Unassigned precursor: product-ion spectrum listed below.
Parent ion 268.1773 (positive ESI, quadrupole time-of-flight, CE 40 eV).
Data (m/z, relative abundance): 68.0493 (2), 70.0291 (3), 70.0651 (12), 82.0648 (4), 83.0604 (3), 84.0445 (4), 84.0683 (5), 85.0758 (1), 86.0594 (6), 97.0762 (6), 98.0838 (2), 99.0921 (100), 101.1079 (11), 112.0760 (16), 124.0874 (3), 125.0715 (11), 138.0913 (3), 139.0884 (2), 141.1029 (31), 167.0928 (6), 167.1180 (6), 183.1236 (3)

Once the [M+H]+ adduct is accounted for, M = 268.1773 - 1.0073 = 267.1700 Da.
My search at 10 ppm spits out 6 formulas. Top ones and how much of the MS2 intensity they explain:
C12H21N5O2 +1.9 ppm, 100%
C9H22FN5O3 -2.4 ppm, 58%
C10H26N3O3P -4.3 ppm, 62%
C7H22ClN9 +5.1 ppm, 60%
The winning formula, C12H21N5O2, shows a +1.9 ppm deviation and RDBE 5.
Breaking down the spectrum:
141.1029 C7H13N2O+, loss of C5H9N3O
125.0715 C6H9N2O+, loss of C6H13N3O
112.0760 C6H10NO+, loss of C6H12N4O
99.0921 C5H11N2+, loss of C7H11N3O2
70.0651 C4H8N+, loss of C8H14N4O2
Fragments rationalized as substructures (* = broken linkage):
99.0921 *CN1CCN(*)CC1
Structure: Cc1nc(CN2CCN(C(=O)CC(C)N)CC2)no1 (C12H21N5O2).
